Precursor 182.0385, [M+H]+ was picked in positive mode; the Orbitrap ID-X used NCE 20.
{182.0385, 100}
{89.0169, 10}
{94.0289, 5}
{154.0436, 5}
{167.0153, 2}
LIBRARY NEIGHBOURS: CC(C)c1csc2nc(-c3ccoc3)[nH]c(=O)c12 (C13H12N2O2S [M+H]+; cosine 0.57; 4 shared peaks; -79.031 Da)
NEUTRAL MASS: 181.0310
CANDIDATE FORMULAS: C7H7N3OS (+1.3 ppm), C6H9ClFNO2 (+3.5 ppm), C5H9FNO3P (+4.5 ppm), C4H8FN3O2S (-5.0 ppm)
FORMULA: C7H7N3OS
SMILES: CSc1n[nH]c(-c2ccco2)n1
